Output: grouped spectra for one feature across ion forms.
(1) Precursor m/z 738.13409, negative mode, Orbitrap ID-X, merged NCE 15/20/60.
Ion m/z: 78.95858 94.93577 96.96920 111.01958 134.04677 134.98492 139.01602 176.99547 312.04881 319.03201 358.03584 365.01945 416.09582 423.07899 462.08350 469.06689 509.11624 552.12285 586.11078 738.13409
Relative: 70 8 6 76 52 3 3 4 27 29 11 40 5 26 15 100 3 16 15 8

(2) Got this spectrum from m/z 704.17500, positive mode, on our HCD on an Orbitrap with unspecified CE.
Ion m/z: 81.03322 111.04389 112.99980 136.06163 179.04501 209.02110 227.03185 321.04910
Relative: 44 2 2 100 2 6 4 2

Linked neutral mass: 703.1647 from 738.13409 as [M+Cl]-, 703.1677 from 704.17500 as [M+H]+
{"formula": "C25H34N7O13PS", "fragments": "from the [M+H]+ precursor, 136.06163 C5H6N5+, 81.03322 C5H5O+", "smiles": "COC1C(OP(=O)(OCC2OC(n3cnc4c(N)ncnc43)CC2O)SCOC(=O)OC(C)C)C(CO)OC1n1ccc(=O)[nH]c1=O", "name": "Inarigivir soproxil"}
